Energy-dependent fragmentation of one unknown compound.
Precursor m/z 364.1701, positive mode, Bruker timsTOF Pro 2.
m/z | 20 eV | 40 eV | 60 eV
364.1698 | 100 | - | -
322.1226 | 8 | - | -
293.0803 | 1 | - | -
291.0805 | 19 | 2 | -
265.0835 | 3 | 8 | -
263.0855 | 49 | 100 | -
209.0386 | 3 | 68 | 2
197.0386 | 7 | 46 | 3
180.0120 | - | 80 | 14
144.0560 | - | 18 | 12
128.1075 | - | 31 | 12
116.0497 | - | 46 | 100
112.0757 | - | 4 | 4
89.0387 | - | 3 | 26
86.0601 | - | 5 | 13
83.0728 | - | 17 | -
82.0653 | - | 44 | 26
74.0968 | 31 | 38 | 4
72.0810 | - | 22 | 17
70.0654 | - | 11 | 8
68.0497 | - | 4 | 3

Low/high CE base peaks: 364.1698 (C18H26N3O3S+) / 116.0497 (C8H6N+).
Question: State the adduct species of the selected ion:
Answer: [M+H]+
Question: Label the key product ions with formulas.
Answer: 291.0805 C14H15N2O3S+, 263.0855 C13H15N2O2S+, 180.0120 C8H6NO2S+, 128.1075 C7H14NO+, 116.0497 C8H6N+, 89.0387 C7H5+, 86.0601 C4H8NO+, 83.0728 C5H9N+
Question: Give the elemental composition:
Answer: C18H25N3O3S
Question: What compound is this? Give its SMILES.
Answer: Cc1cccc(S(=O)(=O)N2CCC(C(=O)N(C)C(C)C)CC2)c1C#N
